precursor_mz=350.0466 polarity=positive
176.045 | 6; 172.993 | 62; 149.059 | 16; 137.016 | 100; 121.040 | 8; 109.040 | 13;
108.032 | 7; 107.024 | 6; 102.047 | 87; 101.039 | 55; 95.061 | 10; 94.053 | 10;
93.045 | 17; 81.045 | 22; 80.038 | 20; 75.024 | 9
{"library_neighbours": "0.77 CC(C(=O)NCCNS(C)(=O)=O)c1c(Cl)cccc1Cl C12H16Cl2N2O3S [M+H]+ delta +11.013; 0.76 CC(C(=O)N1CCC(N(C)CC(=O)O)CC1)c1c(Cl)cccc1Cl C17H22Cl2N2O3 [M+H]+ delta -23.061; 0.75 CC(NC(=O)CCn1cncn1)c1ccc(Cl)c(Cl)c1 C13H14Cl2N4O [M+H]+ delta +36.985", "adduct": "[M+H]+", "formula": "C16H13Cl2N3O2", "fragments": "172.993 C8H7Cl2+; 137.016 C8H6Cl+; 102.047 C8H6+; 101.039 C8H5+; 93.045 C5H5N2+", "smiles": "c1(Cl)cc(C(C)C(=O)Nc2cnc3onc(C)c3c2)ccc1Cl", "instrument": "Bruker timsTOF Pro 2", "collision_energy": "60 eV", "ccs": "184.9"}
